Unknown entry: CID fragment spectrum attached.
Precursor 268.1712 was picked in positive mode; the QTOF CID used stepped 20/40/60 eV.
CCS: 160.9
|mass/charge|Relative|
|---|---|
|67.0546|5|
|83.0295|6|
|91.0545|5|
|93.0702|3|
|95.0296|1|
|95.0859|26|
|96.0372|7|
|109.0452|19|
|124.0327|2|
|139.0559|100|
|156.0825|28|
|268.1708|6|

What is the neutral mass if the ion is [M+H]+? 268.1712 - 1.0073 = 267.1639 Da.
Within 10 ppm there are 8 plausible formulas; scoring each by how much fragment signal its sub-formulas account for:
C15H22FNO2 +1.7 ppm, 100%
C10H23ClFN5 +4.9 ppm, 51%
C18H21NO +6.0 ppm, 84%
C15H22FNO2 explains m/z 109.0452 as C7H6F+, a fragment for which C18H21NO has no subformula.
The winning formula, C15H22FNO2, shows a +1.7 ppm deviation and RDBE 5.
Going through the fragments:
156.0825 C8H11FNO+, loss of C7H12O
139.0559 C8H8FO+, loss of C7H15NO
109.0452 C7H6F+, loss of C8H17NO2; fluorobenzyl
96.0372 C6H5F+, loss of C9H18NO2
95.0859 C7H11+, loss of C8H12FNO2
83.0295 C5H4F+, loss of C10H19NO2
67.0546 C5H7+, loss of C10H16FNO2
Assign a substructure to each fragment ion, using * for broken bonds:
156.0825 *NCc1cc(OC)ccc1F
139.0559 *Cc1cc(OC)ccc1F
109.0452 *Cc1cc(*)ccc1F
96.0372 *c1ccc(F)c(*)c1
Everything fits 2-(1-{[(2-fluoro-5-methoxyphenyl)methyl]amino}cyclopentyl)ethan-1-ol, C15H22FNO2, SMILES COc1ccc(F)c(CNC2(CCO)CCCC2)c1.
